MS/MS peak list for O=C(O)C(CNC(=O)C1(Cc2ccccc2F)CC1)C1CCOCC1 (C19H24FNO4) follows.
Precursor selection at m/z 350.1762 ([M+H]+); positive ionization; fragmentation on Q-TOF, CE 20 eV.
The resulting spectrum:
109.046/0.022 <C7H6F+>
127.077/0.044 <C7H11O2+>
139.076/0.079 <C8H11O2+>
149.077/0.147 <C10H10F+>
156.103/0.042 <C8H14NO2+>
177.072/1.000 <C11H10FO+>
194.098/0.033 <C11H13FNO+>
206.098/0.044 <C12H13FNO+>
332.166/0.838 <C19H23FNO3+>
350.177/0.100 <C19H25FNO4+>
